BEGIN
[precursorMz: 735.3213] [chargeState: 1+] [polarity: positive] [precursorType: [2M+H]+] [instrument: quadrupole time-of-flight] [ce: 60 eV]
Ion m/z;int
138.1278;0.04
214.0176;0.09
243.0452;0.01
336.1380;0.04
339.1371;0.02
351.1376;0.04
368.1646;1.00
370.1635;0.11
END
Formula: C17H25N3O4S
Report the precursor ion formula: C34H51N6O8S2+
Fragment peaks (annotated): 351.1376 C17H23N2O4S+, 336.1380 C16H22N3O3S+, 138.1278 C9H16N+
Tentative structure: COC(=O)Nc1ccc(S(=O)(=O)N2CCC3(CCNCC3)CC2)cc1
Give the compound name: methyl N-(4-{3,9-diazaspiro[5.5]undecane-3-sulfonyl}phenyl)carbamate
